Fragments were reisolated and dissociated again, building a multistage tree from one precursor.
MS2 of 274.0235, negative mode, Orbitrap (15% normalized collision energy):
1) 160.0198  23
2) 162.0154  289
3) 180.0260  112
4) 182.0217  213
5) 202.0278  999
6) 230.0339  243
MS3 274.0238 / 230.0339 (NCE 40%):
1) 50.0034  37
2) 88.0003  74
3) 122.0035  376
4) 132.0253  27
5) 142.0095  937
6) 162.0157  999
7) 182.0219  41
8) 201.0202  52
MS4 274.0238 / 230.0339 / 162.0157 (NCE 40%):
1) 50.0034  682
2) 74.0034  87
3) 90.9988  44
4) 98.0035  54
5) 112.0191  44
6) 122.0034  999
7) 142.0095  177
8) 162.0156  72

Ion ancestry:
C10H4F4N3O2-, minus CO2 gives C9H4F4N3-
Question: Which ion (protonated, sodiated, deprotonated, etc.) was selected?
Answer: [M-H]-
Question: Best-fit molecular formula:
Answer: C10H5F4N3O2
Question: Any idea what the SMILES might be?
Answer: O=C(O)c1nnn(-c2ccc(F)cc2)c1C(F)(F)F
Question: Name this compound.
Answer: 1-(4-fluorophenyl)-5-(trifluoromethyl)-1H-1,2,3-triazole-4-carboxylic acid
